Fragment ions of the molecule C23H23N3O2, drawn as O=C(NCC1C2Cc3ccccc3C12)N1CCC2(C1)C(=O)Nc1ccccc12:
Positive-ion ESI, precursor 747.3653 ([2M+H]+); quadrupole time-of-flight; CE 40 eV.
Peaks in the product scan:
# 5-30%
232.109; 186.092; 172.076; 158.097; 244.109
# >30%
374.187; 215.082; 189.103; 143.086
CCS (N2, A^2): 268.3
